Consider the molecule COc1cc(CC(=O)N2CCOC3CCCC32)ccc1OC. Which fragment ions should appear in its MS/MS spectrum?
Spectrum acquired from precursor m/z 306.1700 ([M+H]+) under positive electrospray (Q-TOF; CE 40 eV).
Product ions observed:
91.054:0.02 / 107.049:0.06 / 108.057:0.03 / 110.097:0.03 / 128.107:0.33 / 135.044:0.02 / 136.052:0.03 / 151.076:1.00
CCS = 175.7
